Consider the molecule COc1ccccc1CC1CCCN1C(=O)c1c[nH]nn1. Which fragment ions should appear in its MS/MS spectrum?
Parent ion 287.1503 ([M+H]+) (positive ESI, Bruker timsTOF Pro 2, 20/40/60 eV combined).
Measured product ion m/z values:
# Medium
214.124 175.112 125.046
# Strong
91.055 190.123 121.065 96.020 147.081
